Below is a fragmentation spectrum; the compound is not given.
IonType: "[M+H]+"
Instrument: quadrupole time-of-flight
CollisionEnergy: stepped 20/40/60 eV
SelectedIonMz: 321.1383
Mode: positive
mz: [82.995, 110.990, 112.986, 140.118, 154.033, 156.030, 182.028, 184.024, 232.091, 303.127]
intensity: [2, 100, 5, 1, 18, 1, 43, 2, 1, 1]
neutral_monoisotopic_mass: 320.1307
Ion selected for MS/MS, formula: C15H21N4O2S+
Neutral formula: C15H20N4O2S
Count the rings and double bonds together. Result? 8
Functional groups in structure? amide, thiophene, pyrazole
Output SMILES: C(C(=O)Nc1cc(C(C)(C)C)n[nH]1)N(C)C(=O)c1cccs1
